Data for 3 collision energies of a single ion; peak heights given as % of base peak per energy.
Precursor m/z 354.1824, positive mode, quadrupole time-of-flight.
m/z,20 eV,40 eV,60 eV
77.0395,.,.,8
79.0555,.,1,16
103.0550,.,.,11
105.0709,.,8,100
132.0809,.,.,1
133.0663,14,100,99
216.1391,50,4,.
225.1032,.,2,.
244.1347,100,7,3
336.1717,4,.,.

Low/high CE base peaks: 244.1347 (C15H18NO2+) / 105.0709 (C8H9+).
Q: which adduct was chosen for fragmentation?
[M+H]+
What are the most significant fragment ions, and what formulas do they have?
244.1347 C15H18NO2+; 216.1391 C14H18NO+; 133.0663 C9H9O+; 105.0709 C8H9+; 103.0550 C8H7+; 79.0555 C6H7+
Which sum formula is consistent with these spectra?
C20H23N3O3
2D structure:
Cc1cc(C)cc(C(=O)N2CCCCC2C(=O)Nc2ncccc2O)c1
